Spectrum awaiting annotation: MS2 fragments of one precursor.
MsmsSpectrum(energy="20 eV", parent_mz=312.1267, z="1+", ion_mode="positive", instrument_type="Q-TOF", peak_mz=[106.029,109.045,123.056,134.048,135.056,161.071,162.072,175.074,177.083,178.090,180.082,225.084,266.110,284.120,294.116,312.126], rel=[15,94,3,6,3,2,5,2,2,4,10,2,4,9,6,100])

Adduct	[M+H]+
Neutral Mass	311.1182
Precursor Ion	C16H15FN5O+
Fragments	294.116 C16H13FN5+; 109.045 C7H6F+; 106.029 C6H4NO+
Neutral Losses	H2O (water) to 294.116
Diagnostic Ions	109.045 = fluorobenzyl
Formula	C16H14FN5O
Rdbe	12
Groups	amide; benzene ring; pyridine; aryl fluoride
Smiles	n1cccc(C(=O)Nc2nnn(Cc3ccccc3F)c2C)c1
